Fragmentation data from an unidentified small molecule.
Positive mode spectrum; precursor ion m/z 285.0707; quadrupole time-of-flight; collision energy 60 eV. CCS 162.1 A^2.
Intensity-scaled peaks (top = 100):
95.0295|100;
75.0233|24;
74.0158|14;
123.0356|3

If [M+H]+ is correct, the neutral compound is 285.0707 - 1.0073 = 284.0634 Da.
Candidates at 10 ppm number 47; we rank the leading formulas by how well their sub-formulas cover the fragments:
C10H7F3N6O +0.3 ppm, 100%
C12H13FN2O3S +1.2 ppm, 100%
C12H11ClF2N4 -2.1 ppm, 100%
C7H8F4N6O2 -3.7 ppm, 100%
C13H6F2N6 +4.3 ppm, 100%
Fragment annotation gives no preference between C12H13FN2O3S and C13H6F2N6; C12H13FN2O3S is the formula (+1.2 ppm, RDBE 7).
Assigned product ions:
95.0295 C6H4F+, loss of C6H10N2O3S
75.0233 C6H3+, loss of C6H11FN2O3S
Product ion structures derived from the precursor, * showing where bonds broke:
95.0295 *c1ccc(F)cc1
75.0233 *c1ccc(*)cc1
The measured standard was 4-fluoro-N-methyl-N-[(3-methyl-1,2-oxazol-5-yl)methyl]benzene-1-sulfonamide (C12H13FN2O3S), SMILES Cc1cc(CN(C)S(=O)(=O)c2ccc(F)cc2)on1.
